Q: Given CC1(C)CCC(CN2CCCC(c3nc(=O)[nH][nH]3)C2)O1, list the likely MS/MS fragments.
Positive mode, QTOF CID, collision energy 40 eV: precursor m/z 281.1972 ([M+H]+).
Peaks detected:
M/Z | Relative % | annotation
---: | ---: | ---:
207.125 | 100 | C10H15N4O+
181.108 | 64 | C8H13N4O+
138.067 | 44 | C6H8N3O+
195.124 | 41 | C9H15N4O+
281.198 | 27 | C14H25N4O2+
95.086 | 24 | C7H11+
140.082 | 23 | C6H10N3O+
169.108 | 20 | C7H13N4O+
112.051 | 19 | C4H6N3O+
263.188 | 13 | C14H23N4O+
96.080 | 11 | C6H10N+
152.082 | 7 | C7H10N3O+
179.094 | 7 | C8H11N4O+
69.070 | 6 | C5H9+
122.097 | 5 | C8H12N+
150.066 | 4 | C7H8N3O+
